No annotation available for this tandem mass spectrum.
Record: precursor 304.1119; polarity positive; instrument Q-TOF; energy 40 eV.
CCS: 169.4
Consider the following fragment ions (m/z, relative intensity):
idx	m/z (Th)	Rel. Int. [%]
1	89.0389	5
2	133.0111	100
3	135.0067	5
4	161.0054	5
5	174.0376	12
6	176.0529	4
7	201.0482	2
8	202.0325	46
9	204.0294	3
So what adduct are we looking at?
[M+H]+
Determine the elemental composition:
C15H17N3O2S
Deduced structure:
C(=O)(NCCNC(C)=O)c1sc(C)nc1-c1ccccc1
Compound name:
N-{2-[(2-methyl-4-phenyl-1,3-thiazol-5-yl)formamido]ethyl}acetamide
